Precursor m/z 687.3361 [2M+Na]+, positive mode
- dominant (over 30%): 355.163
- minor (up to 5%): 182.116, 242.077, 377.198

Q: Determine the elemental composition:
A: C18H24N2O4
Q: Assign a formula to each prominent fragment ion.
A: 355.163 C18H24N2NaO4+
Q: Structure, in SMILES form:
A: Cc1ccc(C(=O)O)cc1NC(=O)CC(C)NC(=O)C1CCCC1
Q: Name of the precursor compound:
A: 3-[3-(cyclopentylformamido)butanamido]-4-methylbenzoic acid
Q: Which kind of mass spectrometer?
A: Bruker timsTOF Pro 2
Q: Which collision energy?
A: 60 eV
Q: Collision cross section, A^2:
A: 251.5
